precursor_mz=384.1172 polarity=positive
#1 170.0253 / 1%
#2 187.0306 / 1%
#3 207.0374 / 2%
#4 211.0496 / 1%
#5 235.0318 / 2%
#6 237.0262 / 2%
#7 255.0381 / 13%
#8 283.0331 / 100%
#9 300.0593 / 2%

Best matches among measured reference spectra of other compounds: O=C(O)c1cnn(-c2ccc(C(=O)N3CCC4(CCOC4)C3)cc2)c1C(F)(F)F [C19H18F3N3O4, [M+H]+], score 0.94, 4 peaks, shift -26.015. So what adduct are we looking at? [M+H]+. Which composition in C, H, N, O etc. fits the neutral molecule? C17H16F3N3O4. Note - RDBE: 10. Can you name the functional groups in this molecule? carboxylic acid; amide; benzene ring; pyrazole; trifluoromethyl. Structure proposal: O=C(NC1CCOCC1)c1ccc(-n2ncc(C(=O)O)c2C(F)(F)F)cc1. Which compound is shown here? 1-{4-[(oxan-4-yl)carbamoyl]phenyl}-5-(trifluoromethyl)-1H-pyrazole-4-carboxylic acid. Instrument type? Bruker timsTOF Pro 2. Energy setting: 40 eV. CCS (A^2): 191.9.
